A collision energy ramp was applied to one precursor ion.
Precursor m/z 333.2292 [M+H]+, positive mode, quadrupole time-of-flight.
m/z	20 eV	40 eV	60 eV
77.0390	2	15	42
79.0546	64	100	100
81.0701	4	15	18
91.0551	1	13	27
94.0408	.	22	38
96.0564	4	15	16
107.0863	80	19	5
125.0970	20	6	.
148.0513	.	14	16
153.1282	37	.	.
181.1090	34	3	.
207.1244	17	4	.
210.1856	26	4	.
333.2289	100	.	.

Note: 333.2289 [C18H29N4O2+] is the top peak at low CE, replaced by 79.0546 [C6H7+] once the energy is high.
{"formula": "C18H28N4O2", "smiles": "C(=O)(c1nccnc1N)N(CCC)C1CC(OCC)C12CCCC2"}
